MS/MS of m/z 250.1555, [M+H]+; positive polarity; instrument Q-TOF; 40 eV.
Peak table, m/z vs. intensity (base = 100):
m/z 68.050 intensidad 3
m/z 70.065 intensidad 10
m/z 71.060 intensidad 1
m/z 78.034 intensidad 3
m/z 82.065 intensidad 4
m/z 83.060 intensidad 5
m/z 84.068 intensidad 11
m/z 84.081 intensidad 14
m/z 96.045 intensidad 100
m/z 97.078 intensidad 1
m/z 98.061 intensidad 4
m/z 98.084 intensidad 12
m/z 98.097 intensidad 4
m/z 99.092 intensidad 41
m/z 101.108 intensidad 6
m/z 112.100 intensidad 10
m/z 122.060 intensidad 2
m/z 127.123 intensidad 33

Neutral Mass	249.1477
Precursor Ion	C13H20N3O2+
Fragments	127.123 C7H15N2+; 99.092 C5H11N2+; 96.045 C5H6NO+
Formula	C13H19N3O2
Rdbe	6
Groups	amide, secondary amine, pyridine, piperazine
Smiles	CC(Oc1cccnc1)C(=O)N1CCNCC1C
Name	1-(2-methylpiperazin-1-yl)-2-(pyridin-3-yloxy)propan-1-one
